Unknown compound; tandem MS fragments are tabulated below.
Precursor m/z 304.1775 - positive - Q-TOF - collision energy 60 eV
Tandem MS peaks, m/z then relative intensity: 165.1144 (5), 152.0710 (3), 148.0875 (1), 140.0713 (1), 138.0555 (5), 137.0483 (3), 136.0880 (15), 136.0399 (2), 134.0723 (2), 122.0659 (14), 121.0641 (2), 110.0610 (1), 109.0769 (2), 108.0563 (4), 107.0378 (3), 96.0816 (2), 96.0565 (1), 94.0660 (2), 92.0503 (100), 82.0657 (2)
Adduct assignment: [M+H]+. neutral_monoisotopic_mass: 303.1695. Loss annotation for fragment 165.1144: C7H9NO2. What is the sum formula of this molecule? C15H21N5O2. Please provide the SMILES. COc1ccnc(CN2CCCCC2c2nc[nH]n2)c1OC.
